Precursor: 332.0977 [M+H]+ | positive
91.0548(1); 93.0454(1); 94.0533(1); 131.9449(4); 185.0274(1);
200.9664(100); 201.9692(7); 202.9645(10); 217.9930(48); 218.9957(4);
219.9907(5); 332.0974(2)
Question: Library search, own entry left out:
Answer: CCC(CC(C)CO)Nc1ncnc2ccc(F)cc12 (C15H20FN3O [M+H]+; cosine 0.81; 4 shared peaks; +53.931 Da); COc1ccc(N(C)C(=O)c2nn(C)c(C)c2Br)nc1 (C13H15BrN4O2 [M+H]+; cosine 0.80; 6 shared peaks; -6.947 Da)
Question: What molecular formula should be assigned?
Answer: C13H22BrN3O2
Question: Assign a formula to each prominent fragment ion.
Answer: 217.9930 C6H9BrN3O+, 200.9664 C6H6BrN2O+
Question: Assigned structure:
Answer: Cc1c(Br)c(C(=O)NC(C)(C)C(C)(C)CO)nn1C
Question: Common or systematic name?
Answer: 4-bromo-N-(4-hydroxy-2,3,3-trimethylbutan-2-yl)-1,5-dimethyl-1H-pyrazole-3-carboxamide
Question: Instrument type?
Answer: Bruker timsTOF Pro 2
Question: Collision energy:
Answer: stepped 20/40/60 eV
Question: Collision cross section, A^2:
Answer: 165.9
